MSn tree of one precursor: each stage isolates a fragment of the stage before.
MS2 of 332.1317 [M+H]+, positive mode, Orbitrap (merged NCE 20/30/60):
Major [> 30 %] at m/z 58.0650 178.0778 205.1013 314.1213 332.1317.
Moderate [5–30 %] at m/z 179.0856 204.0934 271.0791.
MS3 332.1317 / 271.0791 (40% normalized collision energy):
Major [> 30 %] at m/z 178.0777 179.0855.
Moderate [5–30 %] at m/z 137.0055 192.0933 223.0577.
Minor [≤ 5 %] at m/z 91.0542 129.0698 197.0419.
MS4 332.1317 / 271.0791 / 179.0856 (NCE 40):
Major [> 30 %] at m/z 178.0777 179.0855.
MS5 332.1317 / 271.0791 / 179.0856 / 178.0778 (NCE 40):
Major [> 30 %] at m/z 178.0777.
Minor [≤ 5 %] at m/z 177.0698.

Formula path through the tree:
C18H22NO3S+, minus C2H7NO gives C16H15O2S+, minus C2H4O2S gives C14H11+, minus H gives C14H10+
1. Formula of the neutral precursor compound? C18H21NO3S
2. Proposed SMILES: c1cccc2c1S(=O)(=O)C(CCN(C)C)c1ccccc1C2O
